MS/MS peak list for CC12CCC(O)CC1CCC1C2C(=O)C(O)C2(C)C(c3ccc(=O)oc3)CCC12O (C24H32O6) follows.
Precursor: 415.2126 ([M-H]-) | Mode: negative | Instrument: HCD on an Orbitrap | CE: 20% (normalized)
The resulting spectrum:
415.212 <100.0%> C24H31O6-
371.222 <12.0%> C23H31O4-
397.202 <11.7%> C24H29O5-
277.143 <10.1%> C16H21O4-
